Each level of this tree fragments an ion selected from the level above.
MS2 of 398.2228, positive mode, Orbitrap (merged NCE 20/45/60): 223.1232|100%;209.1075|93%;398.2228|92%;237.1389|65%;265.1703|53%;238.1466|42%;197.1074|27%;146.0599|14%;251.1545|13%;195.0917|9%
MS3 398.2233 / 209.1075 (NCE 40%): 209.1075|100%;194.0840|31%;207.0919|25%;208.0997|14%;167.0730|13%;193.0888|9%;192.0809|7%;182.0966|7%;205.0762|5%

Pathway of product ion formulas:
C26H28N3O+, minus C12H15NO gives C14H13N2+
- What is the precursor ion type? [M+H]+
- Determine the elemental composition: C26H27N3O
- What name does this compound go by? STAT5-IN-2
- Canonical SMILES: CC1(C)CCN(CCOc2ccc3[nH]ccc3c2)c2ccc(-c3cccnc3)cc21
